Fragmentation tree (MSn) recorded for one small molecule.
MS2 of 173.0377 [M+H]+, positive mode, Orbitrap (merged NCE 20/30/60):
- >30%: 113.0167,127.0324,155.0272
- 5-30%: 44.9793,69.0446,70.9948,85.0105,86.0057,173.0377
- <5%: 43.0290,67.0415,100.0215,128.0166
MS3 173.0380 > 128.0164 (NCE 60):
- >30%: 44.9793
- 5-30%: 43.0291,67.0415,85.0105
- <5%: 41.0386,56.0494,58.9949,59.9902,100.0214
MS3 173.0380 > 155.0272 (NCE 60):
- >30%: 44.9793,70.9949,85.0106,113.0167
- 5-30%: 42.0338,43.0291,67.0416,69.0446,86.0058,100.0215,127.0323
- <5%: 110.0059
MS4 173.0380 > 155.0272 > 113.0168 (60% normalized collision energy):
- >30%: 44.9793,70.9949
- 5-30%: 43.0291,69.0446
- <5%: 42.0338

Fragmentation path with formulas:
C6H9N2O2S+ -(CH3NO)-> C5H6NOS+
C6H9N2O2S+ -(H2O)-> C6H7N2OS+ -(C2H2O)-> C4H5N2S+
Q: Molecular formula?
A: C6H8N2O2S
Q: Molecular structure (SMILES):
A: Nc1nc(CCC(=O)O)cs1
